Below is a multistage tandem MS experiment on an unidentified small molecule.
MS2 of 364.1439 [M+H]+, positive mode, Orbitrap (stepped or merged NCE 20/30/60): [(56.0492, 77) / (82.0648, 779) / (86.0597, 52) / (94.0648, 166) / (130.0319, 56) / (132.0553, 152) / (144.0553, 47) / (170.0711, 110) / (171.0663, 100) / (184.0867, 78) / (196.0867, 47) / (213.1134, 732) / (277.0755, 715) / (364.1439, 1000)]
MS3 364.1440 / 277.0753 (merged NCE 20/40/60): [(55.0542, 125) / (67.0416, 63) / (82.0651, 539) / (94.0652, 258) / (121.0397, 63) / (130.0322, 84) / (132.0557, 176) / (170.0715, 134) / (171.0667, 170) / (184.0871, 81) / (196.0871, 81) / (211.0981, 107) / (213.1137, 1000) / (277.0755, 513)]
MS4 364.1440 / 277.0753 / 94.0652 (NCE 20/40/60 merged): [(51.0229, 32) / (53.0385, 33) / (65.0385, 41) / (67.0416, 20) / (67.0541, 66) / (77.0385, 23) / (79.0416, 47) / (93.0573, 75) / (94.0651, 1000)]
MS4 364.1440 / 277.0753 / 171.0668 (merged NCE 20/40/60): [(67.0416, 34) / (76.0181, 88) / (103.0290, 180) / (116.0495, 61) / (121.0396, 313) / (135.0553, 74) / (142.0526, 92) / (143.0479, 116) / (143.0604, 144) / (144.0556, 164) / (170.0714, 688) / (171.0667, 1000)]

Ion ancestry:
C16H22N5O3S+, minus C4H9NO gives C12H13N4O2S+, minus C6H5N3O2S gives C6H8N+
Formula	C16H21N5O3S
Smiles	N#Cc1ccc(N2CC3CCN(S(=O)(=O)N4CCOCC4)C3C2)nc1
